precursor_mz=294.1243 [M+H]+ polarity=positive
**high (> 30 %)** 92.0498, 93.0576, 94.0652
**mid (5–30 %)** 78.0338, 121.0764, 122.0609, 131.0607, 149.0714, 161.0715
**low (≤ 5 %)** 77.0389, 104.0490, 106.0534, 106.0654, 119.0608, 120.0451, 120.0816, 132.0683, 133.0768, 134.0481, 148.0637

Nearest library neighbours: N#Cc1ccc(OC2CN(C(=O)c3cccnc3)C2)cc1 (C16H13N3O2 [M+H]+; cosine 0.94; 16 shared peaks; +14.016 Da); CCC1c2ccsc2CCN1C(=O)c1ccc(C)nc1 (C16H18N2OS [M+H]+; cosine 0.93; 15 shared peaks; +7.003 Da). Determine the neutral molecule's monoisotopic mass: 293.1164. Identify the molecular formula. C17H15N3O2. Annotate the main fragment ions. 161.0715 C9H9N2O+; 149.0714 C8H9N2O+; 122.0609 C7H8NO+; 121.0764 C7H9N2+; 94.0652 C6H8N+; 93.0576 C6H7N+; 92.0498 C6H6N+; 78.0338 C5H4N+. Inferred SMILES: Cc1ccc(C(=O)N2CC(Oc3ccc(C#N)cc3)C2)cn1. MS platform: Bruker timsTOF Pro 2. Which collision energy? 60 eV. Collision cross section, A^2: 177.2.
